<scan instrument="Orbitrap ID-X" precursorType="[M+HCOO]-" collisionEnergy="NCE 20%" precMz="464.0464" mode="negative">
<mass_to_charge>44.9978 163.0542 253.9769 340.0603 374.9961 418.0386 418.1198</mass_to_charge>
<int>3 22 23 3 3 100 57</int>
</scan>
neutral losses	CH2O2 (formic acid from the adduct) to 418.0386
formula	C16H19Cl2N3O4S
smiles	CS(=O)(=O)N1CCN(C(=O)CNC(=O)C=Cc2ccc(Cl)c(Cl)c2)CC1
